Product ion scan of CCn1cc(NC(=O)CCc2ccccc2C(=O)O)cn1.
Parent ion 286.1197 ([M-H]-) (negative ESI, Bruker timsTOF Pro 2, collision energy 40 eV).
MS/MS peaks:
81.0334 | 0.16
103.0554 | 0.26 [C8H7-]
108.0207 | 1.00 [C4H2N3O-]
110.0723 | 0.10 [C5H8N3-]
131.0501 | 0.24 [C9H7O-]
169.0775 | 0.32
214.0990 | 0.11 [C12H12N3O-]
242.1308 | 0.17 [C14H16N3O-]
